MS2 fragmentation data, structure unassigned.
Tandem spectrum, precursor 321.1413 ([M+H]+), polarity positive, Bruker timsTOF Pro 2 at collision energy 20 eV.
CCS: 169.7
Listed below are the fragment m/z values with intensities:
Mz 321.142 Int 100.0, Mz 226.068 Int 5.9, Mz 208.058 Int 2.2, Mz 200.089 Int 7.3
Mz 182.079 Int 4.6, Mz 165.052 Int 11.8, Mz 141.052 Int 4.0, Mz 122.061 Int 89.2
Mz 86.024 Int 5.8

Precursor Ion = C17H19F2N2O2+
Fragments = 226.068 C11H10F2NO2+, 200.089 C10H12F2NO+, 165.052 C10H7F2+
Formula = C17H18F2N2O2
Smiles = Cc1cc(C)c(C(=O)N2CC(O)CC2c2ccc(F)c(F)c2)[nH]1
Name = 5-(3,4-difluorophenyl)-1-(3,5-dimethyl-1H-pyrrole-2-carbonyl)pyrrolidin-3-ol
